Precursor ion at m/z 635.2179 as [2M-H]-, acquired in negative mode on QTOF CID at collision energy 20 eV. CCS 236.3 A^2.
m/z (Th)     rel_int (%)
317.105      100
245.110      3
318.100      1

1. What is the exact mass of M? 318.1128
2. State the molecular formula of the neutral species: C15H15FN4O3
3. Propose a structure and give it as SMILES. CC1(C(=O)O)CCN(C(=O)c2cn(-c3ccc(F)cc3)nn2)C1
4. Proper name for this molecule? 1-[1-(4-fluorophenyl)-1H-1,2,3-triazole-4-carbonyl]-3-methylpyrrolidine-3-carboxylic acid
